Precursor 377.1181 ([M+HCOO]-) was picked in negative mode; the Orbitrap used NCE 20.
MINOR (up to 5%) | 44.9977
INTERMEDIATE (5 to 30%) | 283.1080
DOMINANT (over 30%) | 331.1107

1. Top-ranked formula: C17H20N2O3S
2. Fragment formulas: 331.1107 C17H19N2O3S-, 283.1080 C16H15N2O3-
3. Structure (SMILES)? c1cccc(C(=O)NC(CCSC)C(=O)NCc2ccco2)c1
